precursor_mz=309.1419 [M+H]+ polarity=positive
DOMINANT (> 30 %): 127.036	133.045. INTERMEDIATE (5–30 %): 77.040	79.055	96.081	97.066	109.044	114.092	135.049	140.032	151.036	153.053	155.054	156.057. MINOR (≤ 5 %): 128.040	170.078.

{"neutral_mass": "308.1336", "candidate_formulas": "C14H23F2O3P (-2.2 ppm), C16H18F2N2O2 (+3.2 ppm), C10H20N4O7 (+4.6 ppm); 34 CHNOPSFCl formulas within 10 ppm", "formula": "C16H18F2N2O2", "fragments": "155.054 C8H7F2N+; 153.053 C9H7F2+; 151.036 C9H5F2+; 127.036 C7H5F2+; 114.092 C6H12NO+; 109.044 C7H6F+; 97.066 C6H9O+; 96.081 C6H10N+", "diagnostic_ions": "109.044 = fluorobenzyl", "smiles": "C1C(NC(=O)NC2CC3CCC2O3)C1c1ccc(F)cc1F", "instrument": "Bruker timsTOF Pro 2", "collision_energy": "60 eV", "ccs": "168.2"}
